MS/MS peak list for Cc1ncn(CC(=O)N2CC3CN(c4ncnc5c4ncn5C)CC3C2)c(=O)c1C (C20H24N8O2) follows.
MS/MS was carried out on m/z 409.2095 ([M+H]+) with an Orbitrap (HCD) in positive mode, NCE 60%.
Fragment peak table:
strong (>30%): 245.1509 [C12H17N6+] 165.0659 [C8H9N2O2+] 155.0814 137.0709 [C7H9N2O+] 68.0493 [C4H6N+]
medium (5-30%): 135.0665 [C6H7N4+] 107.0603 [C6H7N2+] 69.0334 [C4H5O+]
weak (<5%): 125.0709 [C6H9N2O+] 109.0759 [C6H9N2+] 96.0807 [C6H10N+] 66.0337 [C4H4N+]
